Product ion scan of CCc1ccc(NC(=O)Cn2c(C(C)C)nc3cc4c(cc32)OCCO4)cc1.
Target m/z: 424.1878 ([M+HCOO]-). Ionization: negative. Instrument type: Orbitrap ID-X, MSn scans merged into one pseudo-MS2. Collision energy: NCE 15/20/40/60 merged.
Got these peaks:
s (30-100%)	188.0588,203.0823,378.1823
m (5-30%)	120.0819,132.0330,160.0276,160.0642,189.0666,217.0978,229.0613,257.0929
w (0-5%)	161.0719,201.0668,201.1032,216.0903,231.1136
